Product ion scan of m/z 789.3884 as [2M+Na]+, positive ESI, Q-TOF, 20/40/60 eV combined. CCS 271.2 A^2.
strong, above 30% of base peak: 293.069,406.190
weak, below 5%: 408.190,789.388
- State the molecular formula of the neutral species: C17H29N5O3S
- Which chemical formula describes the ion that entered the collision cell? C34H58N10NaO6S2+
